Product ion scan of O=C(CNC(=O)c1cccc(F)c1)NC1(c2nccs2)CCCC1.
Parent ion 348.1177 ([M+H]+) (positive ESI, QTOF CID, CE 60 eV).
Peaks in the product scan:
mz,intensity
67.0546,17
75.0229,2
84.0811,3
86.0062,100
91.0550,3
95.0298,22
98.0066,17
118.0659,6
119.0723,4
123.0234,58
136.0224,8
137.0302,11
150.0375,14
152.0536,86
154.0487,4
Ion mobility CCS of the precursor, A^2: 178.7
